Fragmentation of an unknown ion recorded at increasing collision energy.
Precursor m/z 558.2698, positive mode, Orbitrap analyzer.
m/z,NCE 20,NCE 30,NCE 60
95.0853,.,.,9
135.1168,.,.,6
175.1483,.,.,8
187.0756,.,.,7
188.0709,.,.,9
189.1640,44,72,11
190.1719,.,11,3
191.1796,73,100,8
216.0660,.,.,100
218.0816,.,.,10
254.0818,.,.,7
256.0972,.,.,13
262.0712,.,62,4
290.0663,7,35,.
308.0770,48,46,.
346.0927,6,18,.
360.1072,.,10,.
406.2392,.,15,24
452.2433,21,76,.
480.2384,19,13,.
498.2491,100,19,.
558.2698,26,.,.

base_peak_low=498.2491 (C28H36NO7+); base_peak_high=216.0660 (C12H10NO3+)
What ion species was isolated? [M+H]+
From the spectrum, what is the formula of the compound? C30H39NO9
Based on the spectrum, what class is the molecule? Organic acids and derivatives > Carboxylic acids and derivatives > Amino acids, peptides, and analogues
Assigned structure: CC(=O)OC1CCC2(C)C(CCC(C)C23Cc2c(O)cc4c(c2O3)CN(C(CCC(=O)O)C(=O)O)C4=O)C1(C)C
